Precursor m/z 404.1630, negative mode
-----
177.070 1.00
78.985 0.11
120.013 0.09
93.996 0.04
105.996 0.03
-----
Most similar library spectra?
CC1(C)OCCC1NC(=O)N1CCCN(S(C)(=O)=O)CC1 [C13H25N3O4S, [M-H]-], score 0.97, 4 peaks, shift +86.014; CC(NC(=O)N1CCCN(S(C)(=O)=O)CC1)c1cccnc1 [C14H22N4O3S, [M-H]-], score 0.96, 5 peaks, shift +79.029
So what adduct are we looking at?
[M+HCOO]-
What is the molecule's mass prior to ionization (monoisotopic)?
359.1627
Assigned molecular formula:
C14H25N5O4S
m/z 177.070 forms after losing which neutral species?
C9H13N3O4
Number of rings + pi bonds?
5
Give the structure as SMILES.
COCCn1cc(CNC(=O)N2CCCN(S(C)(=O)=O)CC2)cn1
Instrument:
Bruker timsTOF Pro 2
Collision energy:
40 eV
Collision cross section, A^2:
187.9
